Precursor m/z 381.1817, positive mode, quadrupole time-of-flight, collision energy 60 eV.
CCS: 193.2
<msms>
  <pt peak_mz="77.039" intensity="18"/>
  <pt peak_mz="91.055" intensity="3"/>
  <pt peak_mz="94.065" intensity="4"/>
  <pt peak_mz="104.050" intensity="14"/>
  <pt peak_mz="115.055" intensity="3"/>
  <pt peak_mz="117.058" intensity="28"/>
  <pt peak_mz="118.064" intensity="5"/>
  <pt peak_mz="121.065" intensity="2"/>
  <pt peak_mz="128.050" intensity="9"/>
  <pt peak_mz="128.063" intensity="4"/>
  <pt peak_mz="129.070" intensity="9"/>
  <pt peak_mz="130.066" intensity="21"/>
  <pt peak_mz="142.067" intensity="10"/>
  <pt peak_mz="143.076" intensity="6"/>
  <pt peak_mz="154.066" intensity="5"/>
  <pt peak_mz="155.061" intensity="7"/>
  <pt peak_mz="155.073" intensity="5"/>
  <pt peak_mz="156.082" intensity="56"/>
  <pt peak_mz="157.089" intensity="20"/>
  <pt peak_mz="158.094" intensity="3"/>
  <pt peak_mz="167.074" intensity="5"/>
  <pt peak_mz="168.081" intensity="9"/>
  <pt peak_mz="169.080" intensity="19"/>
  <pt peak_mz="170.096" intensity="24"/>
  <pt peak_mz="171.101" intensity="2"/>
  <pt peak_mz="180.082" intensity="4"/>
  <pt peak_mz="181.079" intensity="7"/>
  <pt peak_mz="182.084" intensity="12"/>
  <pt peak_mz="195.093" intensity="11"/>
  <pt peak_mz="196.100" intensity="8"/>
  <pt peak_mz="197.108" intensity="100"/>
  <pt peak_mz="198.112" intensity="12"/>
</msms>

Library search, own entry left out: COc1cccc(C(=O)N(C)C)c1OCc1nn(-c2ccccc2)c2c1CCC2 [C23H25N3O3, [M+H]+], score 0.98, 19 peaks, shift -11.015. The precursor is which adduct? [M+H]+. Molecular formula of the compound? C22H24N2O4. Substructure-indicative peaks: 77.039 = phenyl. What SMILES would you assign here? COc1cc(CO)c(OCc2nn(-c3ccccc3)c3c2CCC3)c(CO)c1. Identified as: [3-(hydroxymethyl)-5-methoxy-2-({1-phenyl-1H,4H,5H,6H-cyclopenta[c]pyrazol-3-yl}methoxy)phenyl]methanol.
